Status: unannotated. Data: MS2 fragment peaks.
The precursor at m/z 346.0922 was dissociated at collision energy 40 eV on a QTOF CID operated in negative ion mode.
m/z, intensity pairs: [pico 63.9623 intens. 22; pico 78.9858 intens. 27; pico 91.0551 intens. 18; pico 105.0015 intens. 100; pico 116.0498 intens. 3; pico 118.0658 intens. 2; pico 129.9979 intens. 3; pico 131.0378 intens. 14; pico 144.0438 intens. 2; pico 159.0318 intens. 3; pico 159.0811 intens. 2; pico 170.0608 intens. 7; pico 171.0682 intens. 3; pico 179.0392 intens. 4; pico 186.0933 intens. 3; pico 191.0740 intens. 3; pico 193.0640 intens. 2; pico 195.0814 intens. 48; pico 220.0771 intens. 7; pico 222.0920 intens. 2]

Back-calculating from [M-H]-, 346.0922 + 1.0073 yields a neutral mass of 347.0995 Da.
Of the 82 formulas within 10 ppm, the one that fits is C18H18FNO3S (+1.0 ppm, RDBE 10).
Explaining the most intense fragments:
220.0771 C15H10NO-, loss of C3H7FO2S
170.0608 C11H8NO-, loss of C7H9FO2S
131.0378 C8H5NO-, loss of C10H12FO2S
116.0498 C8H6N-, loss of C10H11FO3S
105.0015 C3H5O2S-, loss of C15H12FNO
91.0551 C7H7-, loss of C11H10FNO3S
78.9858 CH3O2S-, loss of C17H14FNO
63.9623 O2S-, loss of C18H17FNO
Interpreted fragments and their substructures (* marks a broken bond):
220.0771 *C(=O)NC(Cc1ccccc1)c1ccccc1*
116.0498 *NC(*)Cc1ccccc1
105.0015 *C1CCS1(=O)=O
91.0551 *Cc1ccccc1
The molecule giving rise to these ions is O=C(NC(Cc1ccccc1)c1ccccc1F)C1CCS1(=O)=O (C18H18FNO3S).
